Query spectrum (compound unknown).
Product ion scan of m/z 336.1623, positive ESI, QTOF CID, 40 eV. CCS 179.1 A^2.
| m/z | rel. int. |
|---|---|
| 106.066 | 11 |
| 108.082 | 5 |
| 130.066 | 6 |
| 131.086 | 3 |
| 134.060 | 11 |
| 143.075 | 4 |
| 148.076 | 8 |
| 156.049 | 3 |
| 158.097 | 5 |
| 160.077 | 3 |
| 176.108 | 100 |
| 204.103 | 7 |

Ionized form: [M+H]+
Candidate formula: C18H25NO3S
What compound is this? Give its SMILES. O=C(Nc1cccc(CS(=O)C2CCCCC2)c1)C1CCCO1
